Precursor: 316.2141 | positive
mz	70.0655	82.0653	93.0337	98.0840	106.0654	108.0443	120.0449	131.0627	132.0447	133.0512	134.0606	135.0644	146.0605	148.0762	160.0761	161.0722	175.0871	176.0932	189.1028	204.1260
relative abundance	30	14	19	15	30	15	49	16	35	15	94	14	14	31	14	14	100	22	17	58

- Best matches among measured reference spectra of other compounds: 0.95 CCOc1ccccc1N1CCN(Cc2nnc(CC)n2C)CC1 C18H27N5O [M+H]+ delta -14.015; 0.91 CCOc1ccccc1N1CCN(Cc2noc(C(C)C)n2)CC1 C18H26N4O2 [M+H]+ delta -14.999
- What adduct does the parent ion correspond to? [M+H]+
- Neutral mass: 315.2059
- Candidate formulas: C9H27ClFN9 (+2.0 ppm), C17H25N5O (+2.9 ppm), C17H33NS2 (+4.4 ppm); 10 CHNOPSFCl formulas within 10 ppm
- Formula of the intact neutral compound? C17H25N5O
- Double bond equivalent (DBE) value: 8
- Give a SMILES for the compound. CCOc1ccccc1N1CCN(Cc2nnc(C)n2C)CC1
- Instrument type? Bruker timsTOF Pro 2
- CE: 60 eV
- Collision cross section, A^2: 173.8
